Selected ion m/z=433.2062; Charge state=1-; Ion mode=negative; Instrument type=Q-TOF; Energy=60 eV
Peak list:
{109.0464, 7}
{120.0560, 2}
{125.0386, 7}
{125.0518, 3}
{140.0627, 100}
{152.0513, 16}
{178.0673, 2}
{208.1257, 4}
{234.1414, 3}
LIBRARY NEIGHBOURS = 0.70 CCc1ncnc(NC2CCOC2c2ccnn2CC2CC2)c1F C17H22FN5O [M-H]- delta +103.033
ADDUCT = [M+HCOO]-
FORMULA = C21H26F2N4O
FRAGMENTS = 234.1414 C13H17FN3-, 208.1257 C11H15FN3-, 152.0513 C8H7FNO-, 140.0627 C6H7FN3-, 109.0464 C7H6F-
SMILES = c1nc(CC)c(F)c(N2CCC(C(C)NC(=O)c3ccc(F)c(C)c3)CC2)n1
NAME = N-[(1R)-1-[1-(6-ethyl-5-fluoropyrimidin-4-yl)piperidin-4-yl]ethyl]-4-fluoro-3-methylbenzamide
